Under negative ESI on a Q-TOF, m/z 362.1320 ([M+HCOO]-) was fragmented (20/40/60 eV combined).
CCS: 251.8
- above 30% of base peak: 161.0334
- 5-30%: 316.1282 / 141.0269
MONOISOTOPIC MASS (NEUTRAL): 317.1351
Which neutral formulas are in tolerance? C14H18F3N3O2 (-4.1 ppm), C16H22ClF2NO (-6.3 ppm), C10H22F2N3O4P (+6.9 ppm); 42 CHNOPSFCl formulas within 10 ppm
MolecularFormula: C14H18F3N3O2
Any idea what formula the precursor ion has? C15H19F3N3O4-
Which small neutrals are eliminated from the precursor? CH2O2 (formic acid from the adduct) to 316.1282
Structure, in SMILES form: O=C(NCC1CCCCC1O)Nc1ccc(C(F)(F)F)nc1
